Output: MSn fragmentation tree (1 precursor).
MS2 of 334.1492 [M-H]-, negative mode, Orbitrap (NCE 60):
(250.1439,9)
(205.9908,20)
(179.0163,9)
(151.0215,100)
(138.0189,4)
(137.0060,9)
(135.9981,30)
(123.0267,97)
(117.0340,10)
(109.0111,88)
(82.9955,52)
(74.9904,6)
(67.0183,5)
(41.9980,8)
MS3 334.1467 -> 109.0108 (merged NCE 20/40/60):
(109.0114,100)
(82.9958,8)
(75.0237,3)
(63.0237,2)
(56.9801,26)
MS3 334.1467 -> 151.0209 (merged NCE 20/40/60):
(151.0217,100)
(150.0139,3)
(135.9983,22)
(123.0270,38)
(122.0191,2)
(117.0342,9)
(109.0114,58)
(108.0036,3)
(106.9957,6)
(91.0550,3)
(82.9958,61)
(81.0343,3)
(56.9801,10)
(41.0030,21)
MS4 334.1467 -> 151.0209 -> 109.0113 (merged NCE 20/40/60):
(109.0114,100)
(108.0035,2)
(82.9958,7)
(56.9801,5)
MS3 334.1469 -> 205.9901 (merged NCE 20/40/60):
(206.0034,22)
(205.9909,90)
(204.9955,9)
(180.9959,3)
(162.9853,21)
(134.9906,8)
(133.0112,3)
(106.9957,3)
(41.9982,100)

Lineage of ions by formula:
C18H24NO3S- -(C12H19NO3)-> C6H5S-
C18H24NO3S- -(C9H20)-> C9H4NO3S-
Based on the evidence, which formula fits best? C18H25NO3S
Compound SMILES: CCCCC(CC)CN1C(=O)C(O)=C(C(C)=O)C1c1cccs1
